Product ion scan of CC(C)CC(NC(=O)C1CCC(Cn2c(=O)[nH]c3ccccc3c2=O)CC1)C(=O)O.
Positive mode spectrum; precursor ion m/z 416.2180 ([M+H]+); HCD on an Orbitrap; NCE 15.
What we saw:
86.0962[0.51]
132.1017[1.00]
163.0502[0.11]
257.1280[0.97]
370.2121[0.09]
398.2075[0.05]
416.2179[0.15]
